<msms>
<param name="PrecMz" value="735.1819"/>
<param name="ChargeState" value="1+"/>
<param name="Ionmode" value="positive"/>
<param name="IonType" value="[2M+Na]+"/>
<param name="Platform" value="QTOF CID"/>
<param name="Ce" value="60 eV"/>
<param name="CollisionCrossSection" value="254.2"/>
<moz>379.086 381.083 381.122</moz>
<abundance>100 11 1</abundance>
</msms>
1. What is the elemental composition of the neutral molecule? C16H21ClN2O3S
